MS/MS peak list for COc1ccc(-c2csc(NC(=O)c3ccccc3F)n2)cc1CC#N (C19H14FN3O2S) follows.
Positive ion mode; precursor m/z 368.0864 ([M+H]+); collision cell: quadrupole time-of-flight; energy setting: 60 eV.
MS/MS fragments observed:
MAJOR (above 30% of base peak): 95.0293 [C6H4F+],123.0245 [C7H4FO+] | MODERATE (5-30%): 74.0150,75.0231 [C6H3+] | MINOR (below 5%): 174.0011
